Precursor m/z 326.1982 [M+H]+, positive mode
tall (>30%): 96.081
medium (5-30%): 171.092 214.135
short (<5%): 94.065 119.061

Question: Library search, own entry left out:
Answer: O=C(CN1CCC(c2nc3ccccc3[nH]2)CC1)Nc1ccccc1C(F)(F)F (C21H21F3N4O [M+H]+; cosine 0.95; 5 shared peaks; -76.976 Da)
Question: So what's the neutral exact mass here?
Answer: 325.1903
Question: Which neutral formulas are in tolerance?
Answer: C18H23N5O (+2.0 ppm), C14H31NO5S (-4.2 ppm), C13H23F4N5 (+6.0 ppm); 21 CHNOPSFCl formulas within 10 ppm
Question: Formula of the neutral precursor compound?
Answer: C18H23N5O
Question: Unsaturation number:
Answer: 10
Question: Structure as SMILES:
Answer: CCCc1noc(CN2CCC(c3nc4ccccc4[nH]3)CC2)n1
Question: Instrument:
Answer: Bruker timsTOF Pro 2
Question: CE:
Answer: 40 eV
Question: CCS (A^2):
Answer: 178.4
